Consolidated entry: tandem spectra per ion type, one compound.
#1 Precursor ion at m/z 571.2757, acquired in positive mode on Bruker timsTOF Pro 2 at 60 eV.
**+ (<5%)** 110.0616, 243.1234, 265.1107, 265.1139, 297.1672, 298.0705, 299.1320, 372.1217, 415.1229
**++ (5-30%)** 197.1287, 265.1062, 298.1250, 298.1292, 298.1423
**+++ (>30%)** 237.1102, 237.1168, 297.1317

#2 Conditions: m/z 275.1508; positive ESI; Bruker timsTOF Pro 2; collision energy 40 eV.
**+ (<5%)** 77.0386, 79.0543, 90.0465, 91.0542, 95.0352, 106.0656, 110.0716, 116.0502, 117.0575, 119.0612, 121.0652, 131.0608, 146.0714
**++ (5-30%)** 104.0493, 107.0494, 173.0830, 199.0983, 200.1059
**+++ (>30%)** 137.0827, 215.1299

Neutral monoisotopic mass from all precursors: 274.1432 from 571.2757 as [2M+Na]+; 274.1435 from 275.1508 as [M+H]+.
formula: C14H18N4O2
fragments: from the [M+H]+ precursor, 215.1299 C12H15N4+; 199.0983 C11H11N4+; 173.0830 C9H9N4+; 137.0827 C6H9N4+; 107.0494 C7H7O+
smiles: COC(C(=O)Nc1nnc(C(C)C)[nH]1)c1ccccc1
